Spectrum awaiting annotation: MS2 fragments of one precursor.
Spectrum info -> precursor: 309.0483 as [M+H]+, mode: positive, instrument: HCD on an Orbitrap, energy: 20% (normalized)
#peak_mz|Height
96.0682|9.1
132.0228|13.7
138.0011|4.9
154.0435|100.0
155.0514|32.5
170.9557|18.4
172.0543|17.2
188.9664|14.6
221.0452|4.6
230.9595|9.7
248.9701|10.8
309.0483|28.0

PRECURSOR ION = C12H13N4O2S2+
FRAGMENTS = 154.0435 C6H8N3S+; 138.0011 C6H4NOS+
FORMULA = C12H12N4O2S2
SMILES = C(=C)Cn1c(CSc2ccccc2[N+](=O)[O-])n[nH]c1=S
